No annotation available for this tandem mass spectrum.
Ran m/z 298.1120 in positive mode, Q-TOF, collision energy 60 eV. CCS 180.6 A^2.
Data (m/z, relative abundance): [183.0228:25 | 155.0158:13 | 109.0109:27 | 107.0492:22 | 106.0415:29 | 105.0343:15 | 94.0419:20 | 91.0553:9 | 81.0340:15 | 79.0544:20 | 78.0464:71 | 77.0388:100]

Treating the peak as [M+H]+ leaves a neutral of 298.1120 - 1.0073 = 297.1047 Da.
10 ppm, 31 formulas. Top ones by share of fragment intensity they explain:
C12H13F2N5O2 +3.3 ppm, 93%
C12H16FN5OS -4.2 ppm, 93%
C14H19NO4S +4.2 ppm, 93%
C8H20N5O3PS +7.7 ppm, 89%
C11H15N5O5 -8.7 ppm, 90%
Equal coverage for C14H19NO4S and C12H13F2N5O2 in the MS/MS; the formula we report is C14H19NO4S (+4.2 ppm, RDBE 6).
Explaining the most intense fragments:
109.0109 C6H5S+, loss of C8H15NO4
107.0492 C7H7O+, loss of C7H13NO3S
106.0415 C7H6O+, loss of C7H14NO3S
78.0464 C6H6+, loss of C8H14NO4S
77.0388 C6H5+, loss of C8H15NO4S; phenyl
Substructure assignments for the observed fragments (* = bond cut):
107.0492 *COc1ccc(*)cc1
106.0415 *COc1ccc(*)cc1
78.0464 *c1ccc(*)cc1
77.0388 *c1ccc(*)cc1
These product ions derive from CS(=O)(=O)c1ccc(OCC(=O)NC2CCCC2)cc1, molecular formula C14H19NO4S.
